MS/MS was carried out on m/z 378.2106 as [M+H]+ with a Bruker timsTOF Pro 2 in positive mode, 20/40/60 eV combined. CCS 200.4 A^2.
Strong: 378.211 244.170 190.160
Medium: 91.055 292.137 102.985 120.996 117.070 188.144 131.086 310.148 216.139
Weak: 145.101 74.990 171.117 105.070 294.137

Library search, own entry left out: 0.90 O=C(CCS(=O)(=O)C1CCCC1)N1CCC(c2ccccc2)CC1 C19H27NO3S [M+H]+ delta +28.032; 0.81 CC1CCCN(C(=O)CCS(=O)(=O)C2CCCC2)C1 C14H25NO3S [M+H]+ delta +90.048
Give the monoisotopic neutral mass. 377.2025
Empirical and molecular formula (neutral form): C21H31NO3S
For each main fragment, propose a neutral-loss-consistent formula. 292.137 C16H22NO2S+, 244.170 C16H22NO+, 190.160 C13H20N+, 102.985 C3H3O2S+, 91.055 C7H7+
Which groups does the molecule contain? amide, sulfone, benzene ring, piperidine
Output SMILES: O=C(CCS(=O)(=O)C1CCCC1)N1CCC(CCc2ccccc2)CC1
Proper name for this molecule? 3-(cyclopentanesulfonyl)-1-[4-(2-phenylethyl)piperidin-1-yl]propan-1-one
